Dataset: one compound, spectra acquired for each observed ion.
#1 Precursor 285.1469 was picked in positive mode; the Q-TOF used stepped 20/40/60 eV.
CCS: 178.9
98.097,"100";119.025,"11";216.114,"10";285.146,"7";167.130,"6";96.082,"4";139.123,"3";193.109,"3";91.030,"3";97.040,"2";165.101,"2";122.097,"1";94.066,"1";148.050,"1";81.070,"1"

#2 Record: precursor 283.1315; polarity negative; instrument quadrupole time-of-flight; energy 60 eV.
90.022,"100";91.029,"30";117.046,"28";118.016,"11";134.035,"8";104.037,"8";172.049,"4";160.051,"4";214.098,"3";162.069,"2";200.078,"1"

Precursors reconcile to 284.1396 from 285.1469 as [M+H]+, 284.1388 from 283.1315 as [M-H]-.
1. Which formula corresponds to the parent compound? C14H16N6O
2. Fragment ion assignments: from the [M-H]- precursor, 134.035 C6H4N3O-; 117.046 C7H5N2-; 104.037 C6H4N2-; 91.029 C5H3N2-; 90.022 C5H2N2-
3. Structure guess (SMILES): N#Cc1c[nH]c(C(=O)N2CCC(Cn3ccnn3)CC2)c1
